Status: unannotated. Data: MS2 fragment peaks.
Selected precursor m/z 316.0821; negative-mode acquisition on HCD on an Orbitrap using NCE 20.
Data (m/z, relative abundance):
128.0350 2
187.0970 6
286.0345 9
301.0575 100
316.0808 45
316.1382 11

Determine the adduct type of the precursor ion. [M-H]-. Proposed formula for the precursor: C16H14NO6-. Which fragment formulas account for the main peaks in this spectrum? 301.0575 C15H11NO6-; 286.0345 C14H8NO6-. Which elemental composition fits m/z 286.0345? C14H8NO6-. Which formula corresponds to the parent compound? C16H15NO6. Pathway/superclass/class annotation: Alkaloids > Anthranilic acid alkaloids > Acridone alkaloids. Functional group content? phenol, methoxy, benzene ring, pyridine. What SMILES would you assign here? COc1c(O)ccc2c(=O)c3c(O)cc(O)c(OC)c3n(C)c12. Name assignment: buxifoliadine-H. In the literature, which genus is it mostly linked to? Atalantia.
